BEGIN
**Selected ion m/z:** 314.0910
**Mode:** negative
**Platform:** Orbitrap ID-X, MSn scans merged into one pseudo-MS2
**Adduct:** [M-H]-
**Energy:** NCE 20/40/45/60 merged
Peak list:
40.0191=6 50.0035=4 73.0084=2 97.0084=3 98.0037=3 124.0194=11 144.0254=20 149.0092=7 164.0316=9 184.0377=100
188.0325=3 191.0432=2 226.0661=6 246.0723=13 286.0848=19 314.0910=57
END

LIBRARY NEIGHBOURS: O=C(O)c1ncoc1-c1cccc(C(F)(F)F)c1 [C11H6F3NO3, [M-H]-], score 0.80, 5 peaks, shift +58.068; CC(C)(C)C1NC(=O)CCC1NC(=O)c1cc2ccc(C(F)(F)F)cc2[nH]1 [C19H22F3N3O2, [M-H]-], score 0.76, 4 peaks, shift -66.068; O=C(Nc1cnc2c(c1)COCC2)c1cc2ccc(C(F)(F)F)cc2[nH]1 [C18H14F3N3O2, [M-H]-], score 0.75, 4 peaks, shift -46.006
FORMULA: C17H12F3N3
SMILES: FC(F)(F)c1cccc(Nc2ccc(-c3ccccc3)nn2)c1
